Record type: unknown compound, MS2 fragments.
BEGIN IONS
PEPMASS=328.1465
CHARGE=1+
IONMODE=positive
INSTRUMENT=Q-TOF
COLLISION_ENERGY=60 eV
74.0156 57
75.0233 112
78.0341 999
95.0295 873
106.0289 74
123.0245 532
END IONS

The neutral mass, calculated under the [M+H]+ assumption, is 328.1465 - 1.0073 = 327.1392 Da.
formula_candidates=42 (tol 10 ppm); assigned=C18H18FN3O2; error=+2.8 ppm; rdbe=11
Peak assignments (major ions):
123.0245 C7H4FO+, loss of C11H15N3O
106.0289 C6H4NO+, loss of C12H15FN2O
95.0295 C6H4F+, loss of C12H15N3O2
78.0341 C5H4N+, loss of C13H15FN2O2
75.0233 C6H3+, loss of C12H16FN3O2
Portions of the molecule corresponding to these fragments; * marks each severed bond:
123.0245 *C(=O)c1ccc(F)cc1
106.0289 *C(=O)c1ccccn1
95.0295 *c1ccc(F)cc1
78.0341 *c1ccccn1
Identified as O=C(NC1CCN(C(=O)c2ccccn2)CC1)c1ccc(F)cc1 (molecular formula C18H18FN3O2).
